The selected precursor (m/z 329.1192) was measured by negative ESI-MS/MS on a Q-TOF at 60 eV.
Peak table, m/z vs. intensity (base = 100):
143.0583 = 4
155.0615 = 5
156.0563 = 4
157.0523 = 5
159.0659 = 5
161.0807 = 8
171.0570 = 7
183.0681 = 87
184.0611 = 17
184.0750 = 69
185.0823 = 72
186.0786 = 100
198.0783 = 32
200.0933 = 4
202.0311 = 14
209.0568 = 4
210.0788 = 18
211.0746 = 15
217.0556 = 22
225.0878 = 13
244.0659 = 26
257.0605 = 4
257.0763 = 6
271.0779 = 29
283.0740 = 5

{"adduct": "[M-H]-", "formula": "C15H18N6OS", "smiles": "Cc1cc(-c2csc(N3CCOCC3)n2)c(C)n1-c1ncn[nH]1"}
